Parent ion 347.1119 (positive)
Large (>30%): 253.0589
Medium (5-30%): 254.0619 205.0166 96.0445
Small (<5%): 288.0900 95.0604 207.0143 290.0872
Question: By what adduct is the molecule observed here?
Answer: [M+H]+
Question: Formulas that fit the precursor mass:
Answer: C17H13F3N4O (+1.4 ppm), C11H18N6O5S (-3.8 ppm), C10H19FN2O10 (+6.5 ppm); 94 CHNOPSFCl formulas within 10 ppm
Question: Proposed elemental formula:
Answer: C17H13F3N4O
Question: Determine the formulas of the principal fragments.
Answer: 253.0589 C12H8F3N2O+; 95.0604 C5H7N2+
Question: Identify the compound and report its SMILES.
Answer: Cc1c(C(=O)Nc2ccncc2)cnn1-c1cccc(C(F)(F)F)c1
Question: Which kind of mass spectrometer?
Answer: Bruker timsTOF Pro 2
Question: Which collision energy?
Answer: 40 eV
Question: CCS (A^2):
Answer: 188.2
